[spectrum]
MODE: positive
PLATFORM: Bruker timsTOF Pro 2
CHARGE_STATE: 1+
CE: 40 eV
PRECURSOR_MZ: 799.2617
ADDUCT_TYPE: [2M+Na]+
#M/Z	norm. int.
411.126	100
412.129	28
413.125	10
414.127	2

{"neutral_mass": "388.1358", "formula": "C22H20N4OS", "precursor_ion": "C44H40N8NaO2S2+", "fragments": "411.126 C22H20N4NaOS+", "rdbe": "15"}
